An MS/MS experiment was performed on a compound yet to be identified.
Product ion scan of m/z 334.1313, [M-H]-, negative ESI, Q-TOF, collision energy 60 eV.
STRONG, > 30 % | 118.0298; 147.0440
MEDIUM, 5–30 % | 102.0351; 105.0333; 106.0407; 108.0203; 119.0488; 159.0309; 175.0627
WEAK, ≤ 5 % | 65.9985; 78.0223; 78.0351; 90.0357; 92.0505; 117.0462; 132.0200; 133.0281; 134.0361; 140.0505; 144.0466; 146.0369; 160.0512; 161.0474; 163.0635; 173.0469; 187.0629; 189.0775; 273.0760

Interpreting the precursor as [M-H]- gives M = 334.1313 + 1.0073, i.e. 335.1386 Da.
Neutral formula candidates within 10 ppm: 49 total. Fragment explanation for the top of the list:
C18H17N5O2 +1.0 ppm, 100%
C15H18FN5O3 -2.4 ppm, 100%
C13H18ClN9 +3.6 ppm, 100%
Coverage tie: C18H17N5O2 and C13H18ClN9. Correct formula C18H17N5O2, mass error +1.0 ppm, RDBE 13.
Fragment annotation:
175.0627 C8H7N4O-, loss of C10H9NO
173.0469 C8H5N4O-, loss of C10H11NO
159.0309 C7H3N4O-, loss of C11H13NO
146.0369 C7H4N3O-, loss of C11H12N2O
144.0466 C9H6NO-, loss of C9H10N4O
119.0488 C8H7O-, loss of C10H9N5O
106.0407 C5H4N3-, loss of C13H12N2O2
105.0333 C7H5O-, loss of C11H11N5O
102.0351 C7H4N-, loss of C11H12N4O2
The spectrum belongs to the C18H17N5O2 compound N#Cc1cccc(C2CN(Cc3cc(=O)n4nccc4[nH]3)CCO2)c1.
